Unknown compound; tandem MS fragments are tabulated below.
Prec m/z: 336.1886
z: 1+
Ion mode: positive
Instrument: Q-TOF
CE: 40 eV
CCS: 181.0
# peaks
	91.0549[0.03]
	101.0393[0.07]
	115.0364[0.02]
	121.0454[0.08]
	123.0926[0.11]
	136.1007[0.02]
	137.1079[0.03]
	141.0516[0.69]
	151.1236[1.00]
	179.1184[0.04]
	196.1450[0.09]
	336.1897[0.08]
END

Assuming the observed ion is [M+H]+, M is 336.1886 - 1.0073 = 335.1813 Da.
10 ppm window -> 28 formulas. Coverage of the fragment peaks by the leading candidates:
C18H23F2N3O +1.2 ppm, 100%
C13H21N9O2 -1.5 ppm, 96%
C11H20F3N9 +5.8 ppm, 95%
Fragment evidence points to C18H23F2N3O; deviation +1.2 ppm, 8 rings plus double bonds.
Reading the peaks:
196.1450 C10H18N3O+, loss of C8H6F2
179.1184 C10H15N2O+, loss of C8H9F2N
141.0516 C8H7F2+, loss of C10H17N3O
137.1079 C8H13N2+, loss of C10H11F2NO
121.0454 C8H6F+, loss of C10H18FN3O
Matched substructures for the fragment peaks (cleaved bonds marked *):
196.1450 *NC(=O)Cc1c(CC)nn(C)c1CC
179.1184 *C(=O)Cc1c(CC)nn(C)c1CC
141.0516 *C(C)c1cccc(F)c1F
137.1079 *c1c(CC)nn(C)c1CC
The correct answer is 2-(3,5-diethyl-1-methyl-1H-pyrazol-4-yl)-N-[1-(2,3-difluorophenyl)ethyl]acetamide, C18H23F2N3O, SMILES c1(CC)c(CC(=O)NC(C)c2cccc(F)c2F)c(CC)nn1C.
